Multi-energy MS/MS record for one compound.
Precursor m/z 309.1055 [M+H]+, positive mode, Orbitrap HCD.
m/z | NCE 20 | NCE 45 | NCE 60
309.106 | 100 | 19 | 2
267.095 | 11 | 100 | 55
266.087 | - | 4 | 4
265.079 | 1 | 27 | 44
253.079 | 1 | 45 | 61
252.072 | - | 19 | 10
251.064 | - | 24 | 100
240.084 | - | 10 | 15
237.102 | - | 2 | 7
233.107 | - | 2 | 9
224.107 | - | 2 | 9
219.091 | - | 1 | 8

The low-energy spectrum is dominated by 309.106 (C18H17N2OS+), the high-energy spectrum by 251.064 (C15H11N2S+).
Q: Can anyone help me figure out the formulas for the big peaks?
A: 267.095 C16H15N2S+, 265.079 C16H13N2S+, 253.079 C15H13N2S+, 252.072 C15H12N2S+, 251.064 C15H11N2S+, 240.084 C15H14NS+
Q: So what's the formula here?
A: C18H16N2OS
Q: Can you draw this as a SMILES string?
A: CC(=O)CSc1nc2c(c(-c3ccccc3)c1C#N)CCC2
